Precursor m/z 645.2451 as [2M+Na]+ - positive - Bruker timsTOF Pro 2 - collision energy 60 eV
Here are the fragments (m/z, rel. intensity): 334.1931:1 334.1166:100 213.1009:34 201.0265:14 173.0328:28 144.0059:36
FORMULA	C17H17N3O3
GROUPS	amide; benzene ring; pyridine
SMILES	C(=O)(CNC(=O)c1cccnc1O)N1CCCc2ccccc21
NAME	2-hydroxy-N-[2-oxo-2-(1,2,3,4-tetrahydroquinolin-1-yl)ethyl]pyridine-3-carboxamide
